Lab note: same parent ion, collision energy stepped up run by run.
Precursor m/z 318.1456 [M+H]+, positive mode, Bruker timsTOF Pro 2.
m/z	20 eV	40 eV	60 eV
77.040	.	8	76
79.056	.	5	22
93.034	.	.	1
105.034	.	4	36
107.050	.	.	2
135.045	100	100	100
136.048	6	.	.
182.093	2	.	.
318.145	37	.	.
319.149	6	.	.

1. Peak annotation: 135.045 C8H7O2+; 105.034 C7H5O+; 79.056 C6H7+; 77.040 C6H5+
2. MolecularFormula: C16H19N3O4
3. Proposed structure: Cc1nnc(C2CN(Cc3cccc4c3OCO4)CC(C)O2)o1
4. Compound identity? (2R,6R)-4-[(1,3-dioxaindan-4-yl)methyl]-2-methyl-6-(5-methyl-1,3,4-oxadiazol-2-yl)morpholine
